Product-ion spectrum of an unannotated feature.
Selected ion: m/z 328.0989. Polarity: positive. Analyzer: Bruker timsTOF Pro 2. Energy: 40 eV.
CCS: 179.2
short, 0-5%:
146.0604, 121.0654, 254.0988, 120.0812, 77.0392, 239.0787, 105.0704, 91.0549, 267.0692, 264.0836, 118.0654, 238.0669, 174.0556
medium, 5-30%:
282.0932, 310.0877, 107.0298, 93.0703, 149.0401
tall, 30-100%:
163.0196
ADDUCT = [M+H]+
NEUTRAL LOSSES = H2O (water) to 310.0877, CH2O2 (formic acid (or H2O + CO)) to 282.0932
FORMULA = C18H14FNO4
NAME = 5-(7-fluoro-1-benzofuran-2-amido)-2,4-dimethylbenzoic acid
SMILES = Cc1cc(C)c(C(=O)O)cc1NC(=O)c1cc2cccc(F)c2o1
